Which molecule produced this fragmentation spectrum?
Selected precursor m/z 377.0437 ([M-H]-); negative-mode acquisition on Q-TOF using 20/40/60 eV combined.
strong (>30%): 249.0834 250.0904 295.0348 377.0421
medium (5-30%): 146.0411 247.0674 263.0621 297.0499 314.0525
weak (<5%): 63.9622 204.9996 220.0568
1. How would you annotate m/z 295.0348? C16H8FN2OS-
2. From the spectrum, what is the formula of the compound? C17H15FN2O3S2
3. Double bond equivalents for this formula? 11
4. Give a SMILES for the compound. CS(=O)Cc1ccccc1NS(=O)(=O)c1ccc(F)c2ncccc12
